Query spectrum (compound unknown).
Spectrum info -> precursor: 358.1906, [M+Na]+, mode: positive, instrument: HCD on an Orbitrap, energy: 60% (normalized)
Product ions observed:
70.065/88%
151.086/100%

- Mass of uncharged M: 335.2009
- Which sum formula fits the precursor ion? C18H26FN3NaO2+
- What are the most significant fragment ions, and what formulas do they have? 151.086 C8H11N2O+; 70.065 C4H8N+
- formula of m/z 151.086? C8H11N2O+
- The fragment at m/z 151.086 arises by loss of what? C10H15FNNaO
- Formula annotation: C18H26FN3O2
- Sum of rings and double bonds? 7
- Substructure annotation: amide, urea, benzene ring, piperidine, aryl fluoride
- Enter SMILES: c1ccc(CC2CCN(C(=O)NCCC(=O)N(C)C)CC2)cc1F
